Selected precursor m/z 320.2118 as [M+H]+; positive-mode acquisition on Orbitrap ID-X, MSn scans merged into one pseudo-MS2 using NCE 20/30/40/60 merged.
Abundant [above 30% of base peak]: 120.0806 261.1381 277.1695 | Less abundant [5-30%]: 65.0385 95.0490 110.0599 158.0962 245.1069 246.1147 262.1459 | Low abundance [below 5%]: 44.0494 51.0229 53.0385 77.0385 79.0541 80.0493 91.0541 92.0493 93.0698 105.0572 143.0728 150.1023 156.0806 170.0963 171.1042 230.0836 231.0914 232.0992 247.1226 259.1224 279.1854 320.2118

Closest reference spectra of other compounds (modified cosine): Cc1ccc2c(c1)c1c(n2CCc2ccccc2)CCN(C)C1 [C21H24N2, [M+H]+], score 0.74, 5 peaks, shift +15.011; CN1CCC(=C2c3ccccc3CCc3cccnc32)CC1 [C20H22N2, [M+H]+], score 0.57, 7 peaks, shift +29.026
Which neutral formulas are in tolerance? C11H23F2N9 (+0.2 ppm), C21H25N3 (-1.0 ppm), C13H29N5O2S (+1.0 ppm), C8H24F3N9O (-3.3 ppm); 6 CHNOPSFCl formulas within 5 ppm
What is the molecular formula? C21H25N3
Which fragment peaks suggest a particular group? 77.0385 = phenyl
State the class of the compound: Organoheterocyclic compounds > Indoles and derivatives > N-alkylindoles
Proposed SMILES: Cc1ccc2c(c1)c1c(n2CCc2ccc(C)nc2)CCN(C)C1
What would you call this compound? Dimebolin
